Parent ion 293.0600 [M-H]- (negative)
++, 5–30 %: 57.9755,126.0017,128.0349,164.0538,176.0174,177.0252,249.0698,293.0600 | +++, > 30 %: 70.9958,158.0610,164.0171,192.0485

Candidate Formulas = C13H14N2O4S (-0.5 ppm), C8H17F2O7P (-2.4 ppm), C14H7FN6O (+2.5 ppm), C9H17ClF2O6 (-3.0 ppm), C8H17F3N2O2S2 (-3.7 ppm); 28 CHNOPSFCl formulas within 5 ppm
Formula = C13H14N2O4S
Fragments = 249.0698 C12H13N2O2S-, 176.0174 C9H6NOS-, 164.0171 C8H6NOS-, 128.0349 C5H6NO3-, 126.0017 C5H4NOS-
Groups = carboxylic acid; amide; furan; thiazole
Smiles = Cc1sc(-c2ccco2)nc1C(=O)N(C)C(C)C(=O)O
Instrument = Orbitrap ID-X, MSn scans merged into one pseudo-MS2
Collision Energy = stepped or merged NCE 20/30/40/60
